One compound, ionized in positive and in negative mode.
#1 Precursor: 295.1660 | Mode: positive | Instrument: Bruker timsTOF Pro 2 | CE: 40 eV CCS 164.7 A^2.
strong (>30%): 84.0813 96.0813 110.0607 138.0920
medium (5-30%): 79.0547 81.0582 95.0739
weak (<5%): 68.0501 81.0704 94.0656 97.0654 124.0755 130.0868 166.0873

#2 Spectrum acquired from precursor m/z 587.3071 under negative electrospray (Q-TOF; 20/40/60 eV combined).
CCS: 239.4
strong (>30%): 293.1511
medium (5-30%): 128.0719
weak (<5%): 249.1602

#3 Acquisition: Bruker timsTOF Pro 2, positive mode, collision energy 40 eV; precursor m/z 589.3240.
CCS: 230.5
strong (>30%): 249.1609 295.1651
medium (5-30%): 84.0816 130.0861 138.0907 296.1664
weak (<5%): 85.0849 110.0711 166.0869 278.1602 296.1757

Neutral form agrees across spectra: 294.1587 from 295.1660 as [M+H]+, 294.1572 from 587.3071 as [2M-H]-, 294.1584 from 589.3240 as [2M+H]+.
formula	C15H22N2O4
fragments	from the [M+H]+ precursor, 138.0920 C8H12NO+; 110.0607 C6H8NO+; 96.0813 C6H10N+; 95.0739 C6H9N+; 84.0813 C5H10N+
smiles	Cc1noc(C)c1CC(C)C(=O)NC1(C(=O)O)CCCC1
name	1-[3-(3,5-dimethyl-1,2-oxazol-4-yl)-2-methylpropanamido]cyclopentane-1-carboxylic acid
